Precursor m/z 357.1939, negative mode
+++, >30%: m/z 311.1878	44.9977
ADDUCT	[M+HCOO]-
NEUTRAL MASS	312.1950
FORMULA	C18H24N4O
FRAGMENTS	311.1878 C18H23N4O-
SMILES	CC(C)CC(NC(=O)C1CCn2ncnc2C1)c1ccccc1
INSTRUMENT	Orbitrap ID-X
COLLISION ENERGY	NCE 15
